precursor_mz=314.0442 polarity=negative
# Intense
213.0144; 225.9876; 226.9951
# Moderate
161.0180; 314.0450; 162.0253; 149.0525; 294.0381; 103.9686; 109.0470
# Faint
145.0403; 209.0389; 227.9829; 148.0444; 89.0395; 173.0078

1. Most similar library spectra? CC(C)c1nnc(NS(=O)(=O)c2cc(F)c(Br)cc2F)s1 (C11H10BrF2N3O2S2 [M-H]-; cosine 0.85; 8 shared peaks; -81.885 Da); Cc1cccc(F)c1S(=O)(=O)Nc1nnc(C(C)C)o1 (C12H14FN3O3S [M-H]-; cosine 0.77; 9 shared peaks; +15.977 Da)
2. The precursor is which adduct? [M-H]-
3. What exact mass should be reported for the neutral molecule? 315.0511
4. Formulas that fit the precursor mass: C12H6FN7O3 (-0.4 ppm), C12H14FN3O2S2 (+1.0 ppm), C11H10FN3O7 (+3.8 ppm), C14H15ClFNO2S (+5.9 ppm), C8H14FN3O7S (-6.9 ppm); 70 CHNOPSFCl formulas within 10 ppm
5. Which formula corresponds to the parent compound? C12H14FN3O2S2
6. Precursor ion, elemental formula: C12H13FN3O2S2-
7. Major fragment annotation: 294.0381 C12H12N3O2S2-; 109.0470 C7H6F-
8. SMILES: Cc1ccc(S(=O)(=O)Nc2nnc(C(C)C)s2)c(F)c1
9. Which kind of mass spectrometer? Bruker timsTOF Pro 2
10. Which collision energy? stepped 20/40/60 eV
11. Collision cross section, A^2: 171.4
